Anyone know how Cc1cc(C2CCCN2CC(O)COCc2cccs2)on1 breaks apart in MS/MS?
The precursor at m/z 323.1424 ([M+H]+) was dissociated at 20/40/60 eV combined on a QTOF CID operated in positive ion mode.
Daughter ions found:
(70.0653 3) (C4H8N+); (84.0810 4) (C5H10N+); (97.0109 100) (C5H5S+); (99.0071 5); (144.1025 63) (C7H14NO2+); (225.1239 7) (C11H17N2O3+); (323.1429 6) (C16H23N2O3S+)
